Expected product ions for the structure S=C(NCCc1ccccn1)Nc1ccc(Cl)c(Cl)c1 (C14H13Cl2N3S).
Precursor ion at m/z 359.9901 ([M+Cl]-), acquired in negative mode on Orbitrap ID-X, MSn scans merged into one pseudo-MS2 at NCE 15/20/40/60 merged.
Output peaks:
57.9755	16	CNS-
113.0146	4
123.9959	2	C6H3ClN-
148.9911	8
159.9724	57	C6H4Cl2N-
184.9677	37
218.9550	13	C7H5Cl2N2S-
324.0123	100	C14H12Cl2N3S-
